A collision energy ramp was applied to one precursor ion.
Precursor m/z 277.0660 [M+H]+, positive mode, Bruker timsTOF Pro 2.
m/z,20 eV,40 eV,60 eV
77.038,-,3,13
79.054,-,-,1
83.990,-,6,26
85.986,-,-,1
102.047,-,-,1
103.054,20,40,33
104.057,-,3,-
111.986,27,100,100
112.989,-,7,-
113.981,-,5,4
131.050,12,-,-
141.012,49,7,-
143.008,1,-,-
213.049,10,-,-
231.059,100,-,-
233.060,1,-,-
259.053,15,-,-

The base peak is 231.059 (C12H11N2OS+) when the collision energy is low and 111.986 (C4H2NOS+) when it is high.
Question: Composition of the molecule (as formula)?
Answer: C13H12N2O3S
Question: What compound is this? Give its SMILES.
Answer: O=C(NCC(C(=O)O)c1ccccc1)c1cscn1
